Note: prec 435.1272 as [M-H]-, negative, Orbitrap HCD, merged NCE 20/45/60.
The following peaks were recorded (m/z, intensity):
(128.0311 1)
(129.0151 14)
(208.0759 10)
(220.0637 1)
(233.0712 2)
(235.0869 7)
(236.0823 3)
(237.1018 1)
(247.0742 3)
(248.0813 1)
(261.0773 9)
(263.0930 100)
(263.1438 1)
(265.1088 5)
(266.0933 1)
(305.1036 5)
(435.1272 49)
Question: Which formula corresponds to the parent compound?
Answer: C23H18F2N4O3
Question: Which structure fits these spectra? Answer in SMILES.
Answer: O=C(COc1ccc(F)c(F)c1)N1CCc2c(nc3cc(-c4ccccc4)[nH]n3c2=O)C1
